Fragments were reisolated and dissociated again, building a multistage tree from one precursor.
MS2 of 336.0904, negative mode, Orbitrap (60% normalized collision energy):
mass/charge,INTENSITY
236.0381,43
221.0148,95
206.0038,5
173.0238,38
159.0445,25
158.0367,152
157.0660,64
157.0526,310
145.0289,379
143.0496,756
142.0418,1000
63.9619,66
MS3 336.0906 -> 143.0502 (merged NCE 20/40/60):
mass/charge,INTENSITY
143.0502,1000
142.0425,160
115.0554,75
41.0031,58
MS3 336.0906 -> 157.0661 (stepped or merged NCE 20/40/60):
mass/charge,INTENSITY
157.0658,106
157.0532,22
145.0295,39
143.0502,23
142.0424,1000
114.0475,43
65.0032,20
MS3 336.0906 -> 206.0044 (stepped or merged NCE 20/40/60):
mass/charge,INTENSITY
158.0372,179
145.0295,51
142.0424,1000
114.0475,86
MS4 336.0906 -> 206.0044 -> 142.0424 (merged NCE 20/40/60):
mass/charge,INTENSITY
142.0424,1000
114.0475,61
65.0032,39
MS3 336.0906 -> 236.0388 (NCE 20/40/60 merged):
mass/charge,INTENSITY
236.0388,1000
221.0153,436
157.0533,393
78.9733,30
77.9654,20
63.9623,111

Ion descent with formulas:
C16H18NO5S- -(C6H11NO4S)-> C10H7O-
C16H18NO5S- -(C5H9NO4S)-> C11H9O-
C16H18NO5S- -(C6H12NO2)-> C10H6O3S- -(O2S)-> C10H6O-
C16H18NO5S- -(C5H8O2)-> C11H10NO3S-
{"adduct": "[M-H]-", "formula": "C16H19NO5S", "smiles": "COc1ccc(S(=O)(=O)NC(C(=O)O)C(C)C)c2ccccc12"}
